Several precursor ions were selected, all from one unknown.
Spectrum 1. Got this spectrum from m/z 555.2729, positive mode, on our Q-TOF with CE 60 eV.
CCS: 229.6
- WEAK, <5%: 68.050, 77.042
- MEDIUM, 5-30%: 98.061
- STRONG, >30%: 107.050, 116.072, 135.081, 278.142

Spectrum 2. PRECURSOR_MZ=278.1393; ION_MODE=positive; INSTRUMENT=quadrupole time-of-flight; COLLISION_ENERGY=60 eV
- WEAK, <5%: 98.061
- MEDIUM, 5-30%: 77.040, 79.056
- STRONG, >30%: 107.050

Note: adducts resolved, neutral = 277.1328 from 555.2729 as [2M+H]+, 277.1320 from 278.1393 as [M+H]+.
FORMULA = C15H19NO4
FRAGMENTS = from the [2M+H]+ precursor, 278.142 C15H20NO4+, 135.081 C9H11O+, 116.072 C5H10NO2+, 107.050 C7H7O+, 98.061 C5H8NO+
SMILES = CCOc1ccc(CC(=O)N2CCC(C(=O)O)C2)cc1
